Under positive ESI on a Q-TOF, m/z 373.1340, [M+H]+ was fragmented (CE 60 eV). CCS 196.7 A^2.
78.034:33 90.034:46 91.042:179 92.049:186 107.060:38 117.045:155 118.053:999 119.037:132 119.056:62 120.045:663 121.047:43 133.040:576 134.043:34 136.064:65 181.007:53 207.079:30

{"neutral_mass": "372.1256", "candidate_formulas": "C26H16N2O (+1.2 ppm), C18H20N4O3S (+3.0 ppm), C11H20F3N6O3P (-5.2 ppm), C18H23F2O4P (-9.3 ppm); 113 CHNOPSFCl formulas within 10 ppm", "formula": "C18H20N4O3S", "smiles": "CC(C)(C)NC(=O)c1ccc(NS(=O)(=O)c2c[nH]c3ncccc23)cc1"}
